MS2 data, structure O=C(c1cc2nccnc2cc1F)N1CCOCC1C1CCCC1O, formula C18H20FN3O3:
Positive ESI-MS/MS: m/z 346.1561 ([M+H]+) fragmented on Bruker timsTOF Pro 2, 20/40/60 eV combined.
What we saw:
peaks = [(120.0250, 10), (147.0359, 27), (175.0311, 100), (218.0731, 11), (260.0839, 17), (328.1464, 37)]
